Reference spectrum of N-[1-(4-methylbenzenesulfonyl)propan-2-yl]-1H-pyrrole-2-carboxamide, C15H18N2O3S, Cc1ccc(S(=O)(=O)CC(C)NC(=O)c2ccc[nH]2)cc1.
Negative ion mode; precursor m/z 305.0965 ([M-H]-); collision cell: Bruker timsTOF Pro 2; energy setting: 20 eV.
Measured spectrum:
- 91.0290,2%
- 109.0402,100%
- 135.0552,3%
- 155.0166,33%
- 169.0325,5%
CCS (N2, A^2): 170.8
